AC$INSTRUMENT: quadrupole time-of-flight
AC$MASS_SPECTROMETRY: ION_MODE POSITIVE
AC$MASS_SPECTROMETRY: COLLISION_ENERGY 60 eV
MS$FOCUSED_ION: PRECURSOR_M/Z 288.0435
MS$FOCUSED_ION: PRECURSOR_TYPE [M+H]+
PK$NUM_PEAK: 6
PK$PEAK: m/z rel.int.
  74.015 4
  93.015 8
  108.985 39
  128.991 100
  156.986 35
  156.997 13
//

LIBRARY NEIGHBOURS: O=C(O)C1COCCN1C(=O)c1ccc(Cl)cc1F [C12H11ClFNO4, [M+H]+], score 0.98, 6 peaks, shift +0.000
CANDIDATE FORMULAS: C12H11ClFNO4 (+0.6 ppm), C15H10ClNO3 (+4.5 ppm), C9H9N3O8 (-9.5 ppm), C8H7ClFN7O2 (+9.9 ppm); 47 CHNOPSFCl formulas within 10 ppm
FORMULA: C12H11ClFNO4
SMILES: O=C(O)C1COCCN1C(=O)c1cc(Cl)ccc1F
